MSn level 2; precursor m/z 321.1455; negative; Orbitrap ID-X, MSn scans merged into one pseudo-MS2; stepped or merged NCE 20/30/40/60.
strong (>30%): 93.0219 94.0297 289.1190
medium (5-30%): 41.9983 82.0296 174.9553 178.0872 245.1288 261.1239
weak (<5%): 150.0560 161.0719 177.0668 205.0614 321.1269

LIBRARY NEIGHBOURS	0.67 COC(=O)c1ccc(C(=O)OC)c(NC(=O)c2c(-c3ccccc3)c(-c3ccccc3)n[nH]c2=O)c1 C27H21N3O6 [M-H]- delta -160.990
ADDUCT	[M-H]-
NEUTRAL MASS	322.1529
FORMULA	C16H22N2O5
FRAGMENTS	289.1190 C15H17N2O4-, 94.0297 C5H4NO-, 93.0219 C5H3NO-
SMILES	COC(=O)CCCNC(=O)c1ccnc(OC2CCOCC2)c1
